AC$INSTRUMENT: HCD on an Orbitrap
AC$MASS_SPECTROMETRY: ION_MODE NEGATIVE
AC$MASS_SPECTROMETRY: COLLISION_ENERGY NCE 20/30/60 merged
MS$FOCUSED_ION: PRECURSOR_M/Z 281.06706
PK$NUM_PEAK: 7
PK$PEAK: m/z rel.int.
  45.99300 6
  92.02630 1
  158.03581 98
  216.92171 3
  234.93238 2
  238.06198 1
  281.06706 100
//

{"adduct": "[M-H]-", "formula": "C14H10N4O3", "fragments": "158.03581 C8H4N3O-; 45.99300 NO2-", "class": "Organoheterocyclic compounds / Benzimidazoles", "smiles": "O=C(Nc1nc2ccccc2[nH]1)c1cccc([N+](=O)[O-])c1"}
